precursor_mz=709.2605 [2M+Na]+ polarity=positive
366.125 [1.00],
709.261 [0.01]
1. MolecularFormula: C18H21N3O2S
2. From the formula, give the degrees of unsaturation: 10
3. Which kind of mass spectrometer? Bruker timsTOF Pro 2
4. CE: 20 eV
5. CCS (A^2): 268.7
